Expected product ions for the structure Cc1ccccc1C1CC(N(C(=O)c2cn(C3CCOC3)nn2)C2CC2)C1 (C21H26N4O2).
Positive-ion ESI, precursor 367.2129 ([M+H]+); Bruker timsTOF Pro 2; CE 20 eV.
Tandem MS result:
strong (30-100%)	145.102 / 223.120
medium (5-30%)	195.114 / 200.144 / 367.213
weak (0-5%)	117.070 / 140.071 / 166.061
CCS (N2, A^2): 194.9
